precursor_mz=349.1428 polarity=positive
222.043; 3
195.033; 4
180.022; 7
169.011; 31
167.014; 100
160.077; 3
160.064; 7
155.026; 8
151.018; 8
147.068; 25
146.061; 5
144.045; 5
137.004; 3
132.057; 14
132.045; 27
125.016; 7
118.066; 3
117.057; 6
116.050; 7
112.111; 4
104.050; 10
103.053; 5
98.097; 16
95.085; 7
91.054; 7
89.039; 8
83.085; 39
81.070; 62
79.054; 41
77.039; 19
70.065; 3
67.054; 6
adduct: [M+H]+
formula: C17H21ClN4O2
fragments: 98.097 C6H12N+; 83.085 C6H11+; 81.070 C6H9+; 79.054 C6H7+; 77.039 C6H5+
smiles: COc1cc(-c2cn(CC(=O)NC3CCCCC3)nn2)ccc1Cl
instrument: Bruker timsTOF Pro 2
collision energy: 60 eV
ccs: 195.3
